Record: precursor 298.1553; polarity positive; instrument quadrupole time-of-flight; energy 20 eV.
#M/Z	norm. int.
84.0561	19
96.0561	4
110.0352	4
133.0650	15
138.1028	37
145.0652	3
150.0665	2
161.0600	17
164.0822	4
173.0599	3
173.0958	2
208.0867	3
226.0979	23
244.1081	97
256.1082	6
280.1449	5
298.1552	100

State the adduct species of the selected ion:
[M+H]+
Monoisotopic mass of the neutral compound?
297.1477
Which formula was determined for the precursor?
C17H20N3O2+
What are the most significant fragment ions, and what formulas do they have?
244.1081 C13H14N3O2+, 226.0979 C13H12N3O+, 138.1028 C7H12N3+
What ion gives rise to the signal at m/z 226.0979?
C13H12N3O+
Anyone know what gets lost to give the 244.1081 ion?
C4H6
Formula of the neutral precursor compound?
C17H19N3O2
Q: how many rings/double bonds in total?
10
Annotated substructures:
amide; phenol; benzene ring; pyrazole
SMILES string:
O=C(Nc1ccnn1C1CCC1)C1CC1c1cccc(O)c1
